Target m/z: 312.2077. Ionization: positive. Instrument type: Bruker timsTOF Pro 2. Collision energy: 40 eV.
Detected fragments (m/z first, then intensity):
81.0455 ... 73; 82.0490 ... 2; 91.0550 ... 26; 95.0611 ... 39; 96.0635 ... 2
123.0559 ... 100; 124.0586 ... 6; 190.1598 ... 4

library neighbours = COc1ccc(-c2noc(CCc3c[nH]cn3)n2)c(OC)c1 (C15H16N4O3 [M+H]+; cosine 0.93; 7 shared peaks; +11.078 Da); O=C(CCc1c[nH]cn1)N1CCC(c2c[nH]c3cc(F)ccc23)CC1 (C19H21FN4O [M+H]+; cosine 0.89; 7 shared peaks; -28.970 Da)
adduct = [M+H]+
candidate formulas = C19H25N3O (+2.1 ppm), C14H25F4N3 (+6.3 ppm), C13H30ClN3O3 (+9.2 ppm); 16 CHNOPSFCl formulas within 10 ppm
formula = C19H25N3O
fragments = 123.0559 C6H7N2O+; 95.0611 C5H7N2+; 81.0455 C4H5N2+
diagnostic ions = 91.0550 = benzyl/tropylium
groups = amide; benzene ring; imidazole
smiles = CN(C(=O)CCc1c[nH]cn1)C1CCCC1Cc1ccccc1
